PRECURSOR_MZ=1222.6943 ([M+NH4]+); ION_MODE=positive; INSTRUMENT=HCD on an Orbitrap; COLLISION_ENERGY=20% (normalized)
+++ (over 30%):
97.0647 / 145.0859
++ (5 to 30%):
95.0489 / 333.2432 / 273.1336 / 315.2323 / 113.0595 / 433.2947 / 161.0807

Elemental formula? C60H100O24
Groups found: ester, alcohol, methoxy, glycoside, steroid-type tetracycle
Connectivity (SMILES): CC=C(C)C(=O)OC(C)C1CCC2(O)C3CCC4CC(OC5CC(OC)C(OC6CC(OC)C(OC7CC(OC)C(OC8OC(C)C(OC9OC(CO)C(O)C(O)C9O)C(OC)C8O)C(C)O7)C(C)O6)C(C)O5)CCC4(C)C3C(O)C(O)C12C
